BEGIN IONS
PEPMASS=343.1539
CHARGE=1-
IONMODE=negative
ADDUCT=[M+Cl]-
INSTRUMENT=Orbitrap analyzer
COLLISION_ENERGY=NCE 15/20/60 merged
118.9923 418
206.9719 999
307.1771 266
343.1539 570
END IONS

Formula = C15H24N4O3
Groups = urea, piperidine
Smiles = CCNC(=O)N1CCCCC1c1nnc(C2CCOCC2)o1
